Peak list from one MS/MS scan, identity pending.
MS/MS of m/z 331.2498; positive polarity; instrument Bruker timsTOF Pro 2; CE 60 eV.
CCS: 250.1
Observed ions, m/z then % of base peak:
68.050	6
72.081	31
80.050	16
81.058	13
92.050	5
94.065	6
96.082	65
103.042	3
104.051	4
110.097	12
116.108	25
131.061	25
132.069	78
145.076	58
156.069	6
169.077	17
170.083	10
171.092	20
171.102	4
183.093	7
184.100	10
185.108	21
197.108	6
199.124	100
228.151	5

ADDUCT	[M+H]+
FORMULA	C19H30N4O
SMILES	CCN(C)CC(O)CN1CCC(Cc2nc3ccccc3[nH]2)CC1
